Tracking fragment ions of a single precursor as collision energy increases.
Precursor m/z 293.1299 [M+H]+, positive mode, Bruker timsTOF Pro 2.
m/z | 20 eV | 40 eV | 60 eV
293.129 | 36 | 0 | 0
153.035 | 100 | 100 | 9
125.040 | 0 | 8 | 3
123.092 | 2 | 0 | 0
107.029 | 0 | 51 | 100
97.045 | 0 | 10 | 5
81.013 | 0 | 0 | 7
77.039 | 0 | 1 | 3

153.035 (C8H6FO2+) rules the low-energy spectrum, and 107.029 (C7H4F+) rules the high-energy one.
formula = C15H17FN2O3
name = (4aR,7aS)-1-[3-fluoro-4-(hydroxymethyl)benzoyl]-octahydro-1H-pyrrolo[3,4-b]pyridin-5-one
smiles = O=C1NCC2C1CCCN2C(=O)c1ccc(CO)c(F)c1
